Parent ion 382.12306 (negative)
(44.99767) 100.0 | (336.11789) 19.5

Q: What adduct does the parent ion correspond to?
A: [M+HCOO]-
Q: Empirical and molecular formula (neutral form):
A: C19H19N3OS
Q: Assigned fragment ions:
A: 336.11789 C19H18N3OS-
Q: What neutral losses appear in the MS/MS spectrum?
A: CH2O2 (formic acid from the adduct) to 336.11789
Q: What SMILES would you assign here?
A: CN(C)c1cccc(C(=O)NCc2cncc(-c3cccs3)c2)c1
Q: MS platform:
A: Orbitrap ID-X
Q: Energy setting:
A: NCE 15%
